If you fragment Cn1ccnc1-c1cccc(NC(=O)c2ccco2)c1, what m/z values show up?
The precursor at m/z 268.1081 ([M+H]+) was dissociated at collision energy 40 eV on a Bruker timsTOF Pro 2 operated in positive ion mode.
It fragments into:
#1 200.082; 100
#2 268.109; 55
#3 173.095; 40
#4 95.013; 36
#5 157.076; 27
#6 146.084; 23
#7 175.087; 23
#8 172.087; 16
